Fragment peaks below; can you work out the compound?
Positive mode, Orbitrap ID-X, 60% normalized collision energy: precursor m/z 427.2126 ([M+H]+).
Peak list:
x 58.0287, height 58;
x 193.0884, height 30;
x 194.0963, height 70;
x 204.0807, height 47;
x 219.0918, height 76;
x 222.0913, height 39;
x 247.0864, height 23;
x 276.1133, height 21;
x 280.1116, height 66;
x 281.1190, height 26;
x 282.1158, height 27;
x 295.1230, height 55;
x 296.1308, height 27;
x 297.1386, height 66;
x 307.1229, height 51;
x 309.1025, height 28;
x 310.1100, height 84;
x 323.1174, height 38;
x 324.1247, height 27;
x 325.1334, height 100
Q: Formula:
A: C26H26N4O2
Q: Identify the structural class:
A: Organoheterocyclic compounds > Indoles and derivatives > Indolecarboxylic acids and derivatives
Q: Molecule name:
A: MEK inhibitor
Q: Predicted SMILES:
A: CNC(=O)c1ccc2c(C(=Nc3cccc(CN(C)C)c3)c3ccccc3)c(O)[nH]c2c1
